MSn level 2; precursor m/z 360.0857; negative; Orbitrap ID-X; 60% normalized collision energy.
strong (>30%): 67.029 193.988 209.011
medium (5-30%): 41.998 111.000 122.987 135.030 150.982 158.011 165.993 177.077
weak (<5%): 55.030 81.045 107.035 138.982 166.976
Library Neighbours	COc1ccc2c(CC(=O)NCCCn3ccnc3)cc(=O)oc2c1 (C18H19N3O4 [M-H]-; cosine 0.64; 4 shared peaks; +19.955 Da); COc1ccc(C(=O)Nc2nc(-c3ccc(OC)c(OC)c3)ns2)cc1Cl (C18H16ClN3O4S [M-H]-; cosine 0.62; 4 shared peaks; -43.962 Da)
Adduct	[M-H]-
Neutral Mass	361.0942
Candidate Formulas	C11H17Cl2N9O (-0.9 ppm), C9H12F5N7O3 (+2.2 ppm), C9H21ClFN7OS2 (+2.3 ppm), C16H16ClN5O3 (-3.3 ppm), C13H19N3O7S (-3.9 ppm); 51 CHNOPSFCl formulas within 5 ppm
Formula	C16H16ClN5O3
Fragments	177.077 C8H9N4O-; 135.030 C5H3N4O-; 122.987 C6H2ClN-; 111.000 C6H4Cl-; 107.035 C4H3N4-; 67.029 C3H3N2-; 41.998 CNO-
Diagnostic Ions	41.998 = cyanate
Rdbe	11
Smiles	COc1ccc(Cl)cc1C(=O)Nc1nnc(-c2ccnn2C(C)C)o1
